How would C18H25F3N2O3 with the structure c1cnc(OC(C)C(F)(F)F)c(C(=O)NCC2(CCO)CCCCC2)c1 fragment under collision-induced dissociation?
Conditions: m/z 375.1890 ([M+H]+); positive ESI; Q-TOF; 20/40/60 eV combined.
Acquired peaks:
Big peaks, >30%: m/z 122.0243, 218.0435, 357.1796, 375.1897
Mid-size peaks, 5-30%: m/z 94.0294, 235.0698, 247.0700
Small peaks, <5%: m/z 81.0707, 140.1438, 198.0369
